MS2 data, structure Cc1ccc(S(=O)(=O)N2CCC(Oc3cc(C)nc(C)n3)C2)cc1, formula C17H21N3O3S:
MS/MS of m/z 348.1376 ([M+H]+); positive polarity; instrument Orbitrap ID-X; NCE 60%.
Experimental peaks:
42.0337 : 70 "C2H4N+", 53.0384 : 55 "C4H5+", 65.0383 : 51, 67.0539 : 27, 68.0491 : 87 "C4H6N+", 84.0440 : 476 "C4H6NO+", 91.0539 : 596 "C7H7+", 94.0647 : 44, 109.0644 : 525, 119.0600 : 790 "C7H7N2+", 122.0596 : 309 "C7H8NO+", 125.0706 : 1000 "C6H9N2O+", 155.0158 : 123 "C7H7O2S+", 213.0477 : 37
